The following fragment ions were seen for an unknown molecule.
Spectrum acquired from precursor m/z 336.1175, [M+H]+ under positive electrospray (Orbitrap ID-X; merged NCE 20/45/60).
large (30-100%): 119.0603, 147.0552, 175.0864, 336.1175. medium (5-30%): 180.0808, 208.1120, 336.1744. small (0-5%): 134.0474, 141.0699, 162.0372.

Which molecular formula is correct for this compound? C19H17N3OS. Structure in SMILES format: O=c1[nH]c2ccccc2n1CCCSc1cccc2cccnc12. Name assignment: 1-[3-(quinolin-8-ylsulfanyl)propyl]-2,3-dihydro-1H-1,3-benzodiazol-2-one.
